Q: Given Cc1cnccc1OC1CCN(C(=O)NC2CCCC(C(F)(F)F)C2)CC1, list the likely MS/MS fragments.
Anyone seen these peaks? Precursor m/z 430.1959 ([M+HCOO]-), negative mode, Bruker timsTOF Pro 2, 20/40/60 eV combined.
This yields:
<peak_list>
  <Peak x="107.0372" int="23"/>
  <Peak x="108.0455" int="847" annotation="C6H6NO-"/>
  <Peak x="364.1844" int="117" annotation="C19H24F2N3O2-"/>
  <Peak x="384.1898" int="999" annotation="C19H25F3N3O2-"/>
</peak_list>
Collision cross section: 208.5
